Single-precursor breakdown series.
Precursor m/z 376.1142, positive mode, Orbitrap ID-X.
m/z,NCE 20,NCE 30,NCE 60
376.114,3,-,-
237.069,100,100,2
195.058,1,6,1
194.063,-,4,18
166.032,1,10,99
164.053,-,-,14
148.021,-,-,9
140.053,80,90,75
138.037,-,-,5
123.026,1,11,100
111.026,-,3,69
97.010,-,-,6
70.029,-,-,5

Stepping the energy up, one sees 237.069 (C11H13N2O2S+) lose its lead to 123.026 (C7H7S+).
1. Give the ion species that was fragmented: [M+H]+
2. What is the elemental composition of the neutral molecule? C18H21N3O2S2
3. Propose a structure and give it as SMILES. O=C(CCNC(=O)N1CCc2sccc2C1)N1CCc2sccc2C1
